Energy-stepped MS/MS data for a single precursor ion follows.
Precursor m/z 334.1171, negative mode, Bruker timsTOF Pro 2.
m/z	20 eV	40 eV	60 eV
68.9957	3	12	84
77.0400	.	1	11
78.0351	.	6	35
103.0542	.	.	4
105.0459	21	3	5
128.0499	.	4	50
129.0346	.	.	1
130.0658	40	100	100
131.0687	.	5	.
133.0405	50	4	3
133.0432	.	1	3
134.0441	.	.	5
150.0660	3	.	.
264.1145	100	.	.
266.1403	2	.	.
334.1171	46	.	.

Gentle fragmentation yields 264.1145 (C16H14N3O-) as the main ion, while stronger fragmentation makes 130.0658 (C9H8N-) the main ion.
1. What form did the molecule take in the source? [M-H]-
2. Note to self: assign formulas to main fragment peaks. 264.1145 C16H14N3O-; 133.0405 C7H5N2O-; 130.0658 C9H8N-; 128.0499 C9H6N-; 105.0459 C6H5N2-; 78.0351 C5H4N-; 77.0400 C6H5-; 68.9957 CF3-
3. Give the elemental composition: C17H16F3N3O
4. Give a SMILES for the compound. FC(F)(F)C1(NC(=O)NCc2cccnc2)CCc2ccccc21
